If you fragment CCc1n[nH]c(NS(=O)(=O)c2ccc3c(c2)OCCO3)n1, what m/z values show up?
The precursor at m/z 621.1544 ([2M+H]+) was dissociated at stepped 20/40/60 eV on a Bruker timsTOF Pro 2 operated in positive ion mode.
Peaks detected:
MZ:112.075; h:2 / MZ:136.052; h:4 / MZ:175.029; h:5; id:C4H7N4O2S+ / MZ:311.081; h:100; id:C12H15N4O4S+
CCS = 236.4
